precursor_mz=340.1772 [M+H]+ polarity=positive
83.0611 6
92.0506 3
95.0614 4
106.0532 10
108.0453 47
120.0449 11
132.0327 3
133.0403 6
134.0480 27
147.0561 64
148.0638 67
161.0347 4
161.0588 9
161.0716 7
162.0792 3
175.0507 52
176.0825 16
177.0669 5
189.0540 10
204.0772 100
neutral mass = 339.1695
formula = C18H21N5O2
rdbe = 11
smiles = COc1ccn2c(C(=O)N3CCC(n4ccc(C)n4)CC3)cnc2c1
instrument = Bruker timsTOF Pro 2
collision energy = 60 eV
ccs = 183.4
